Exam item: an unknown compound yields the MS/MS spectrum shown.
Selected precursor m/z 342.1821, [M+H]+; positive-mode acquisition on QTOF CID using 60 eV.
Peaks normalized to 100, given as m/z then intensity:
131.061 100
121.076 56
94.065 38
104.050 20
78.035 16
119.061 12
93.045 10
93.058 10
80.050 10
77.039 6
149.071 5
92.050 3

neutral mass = 341.1739
precursor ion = C19H24N3O3+
fragments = 131.061 C8H7N2+, 121.076 C7H9N2+, 119.061 C7H7N2+, 104.050 C7H6N+, 78.035 C5H4N+
diagnostic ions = 77.039 = phenyl
formula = C19H23N3O3
groups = amide; methoxy; aniline nitrogen; benzene ring; pyridine; morpholine
smiles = CCNc1cccnc1C(=O)N1CCOC(c2cccc(OC)c2)C1
name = N-ethyl-2-[2-(3-methoxyphenyl)morpholine-4-carbonyl]pyridin-3-amine
